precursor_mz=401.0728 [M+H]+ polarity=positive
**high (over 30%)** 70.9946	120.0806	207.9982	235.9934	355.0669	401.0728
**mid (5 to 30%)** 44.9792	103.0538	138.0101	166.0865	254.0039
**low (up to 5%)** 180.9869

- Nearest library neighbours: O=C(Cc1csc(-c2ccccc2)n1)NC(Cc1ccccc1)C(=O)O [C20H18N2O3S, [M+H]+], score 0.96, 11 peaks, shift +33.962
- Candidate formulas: C19H14F5O2P (+0.9 ppm), C18H11ClF2N6O (+1.1 ppm), C20H17ClN2O3S (+1.7 ppm), C18H19ClF2N2S2 (+2.2 ppm); 122 CHNOPSFCl formulas within 5 ppm
- Determine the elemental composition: C20H17ClN2O3S
- Precursor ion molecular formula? C20H18ClN2O3S+
- Signature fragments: 120.0806 = phenylalanine immonium
- Structure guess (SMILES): c1ccccc1CC(NC(=O)Cc1csc(-c2ccc(Cl)cc2)n1)C(=O)O
- MS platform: Orbitrap ID-X
- Which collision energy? stepped or merged NCE 20/30/60
